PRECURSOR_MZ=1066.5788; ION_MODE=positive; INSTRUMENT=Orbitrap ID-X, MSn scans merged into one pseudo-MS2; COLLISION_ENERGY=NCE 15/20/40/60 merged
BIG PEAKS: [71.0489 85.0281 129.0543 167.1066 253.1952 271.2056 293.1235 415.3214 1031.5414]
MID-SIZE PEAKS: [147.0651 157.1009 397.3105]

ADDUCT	[M+NH4]+
FORMULA	C51H84O22
CLASS	Lipids and lipid-like molecules > Steroids and steroid derivatives > Steroidal glycosides
NP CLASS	Terpenoids; Steroids
SMILES	CC(CCC1(O)OC2CC3C4CC=C5CC(OC6OC(CO)C(OC7OC(C)C(O)C(O)C7O)C(O)C6OC6OC(C)C(O)C(O)C6O)CCC5(C)C4CCC3(C)C2C1C)COC1OC(CO)C(O)C(O)C1O
